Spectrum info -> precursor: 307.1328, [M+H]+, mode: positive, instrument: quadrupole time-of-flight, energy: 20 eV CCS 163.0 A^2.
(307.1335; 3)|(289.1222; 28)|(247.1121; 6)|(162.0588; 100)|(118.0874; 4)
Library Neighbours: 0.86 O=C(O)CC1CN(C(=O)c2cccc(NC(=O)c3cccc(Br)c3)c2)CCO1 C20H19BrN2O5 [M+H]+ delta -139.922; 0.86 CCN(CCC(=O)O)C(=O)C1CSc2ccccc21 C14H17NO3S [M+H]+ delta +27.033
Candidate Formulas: C12H22N2O5S (+1.9 ppm), C14H19N4O2P (+3.1 ppm), C14H20F2O5 (-7.7 ppm), C12H23ClN4OS (-8.4 ppm), C12H19FN2O6 (+9.2 ppm); 42 CHNOPSFCl formulas within 10 ppm
Formula: C12H22N2O5S
Neutral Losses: H2O (water) to 289.1222, C2H4O2 (acetic acid) to 247.1121
Smiles: CCN(CCC(=O)O)C(=O)C1CCCCN1S(C)(=O)=O
